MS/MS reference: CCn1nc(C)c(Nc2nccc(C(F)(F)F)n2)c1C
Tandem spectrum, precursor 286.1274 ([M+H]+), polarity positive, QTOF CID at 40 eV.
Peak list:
Abundant, above 30% of base peak: 95.061 / 123.092 / 164.044 / 214.059 / 241.070 / 258.097 | Less abundant, 5-30%: 176.044 / 190.059 / 200.043 / 201.052 / 217.071 / 257.089
CCS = 161.6
